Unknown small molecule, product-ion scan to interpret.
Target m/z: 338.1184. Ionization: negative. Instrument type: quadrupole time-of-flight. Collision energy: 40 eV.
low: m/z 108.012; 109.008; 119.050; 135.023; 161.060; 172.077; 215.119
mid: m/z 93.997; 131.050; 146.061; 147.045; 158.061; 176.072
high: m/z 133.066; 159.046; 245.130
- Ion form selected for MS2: [M-H]-
- Assigned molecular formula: C15H21N3O4S
- Identified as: 4-(3,4-dihydro-2H-1-benzopyran-3-carbonyl)-N-methylpiperazine-1-sulfonamide
- SMILES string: CNS(=O)(=O)N1CCN(C(=O)C2COc3ccccc3C2)CC1
